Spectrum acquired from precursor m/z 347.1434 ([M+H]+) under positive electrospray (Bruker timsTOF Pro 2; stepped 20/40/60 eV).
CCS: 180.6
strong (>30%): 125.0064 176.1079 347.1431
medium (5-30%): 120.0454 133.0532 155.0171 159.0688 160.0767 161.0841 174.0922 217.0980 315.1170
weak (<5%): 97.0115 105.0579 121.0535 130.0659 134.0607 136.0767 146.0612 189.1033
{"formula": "C18H22N2O3S", "smiles": "c1ccc(OC)c(N2CCC(NC(=O)c3sccc3COC)C2)c1"}
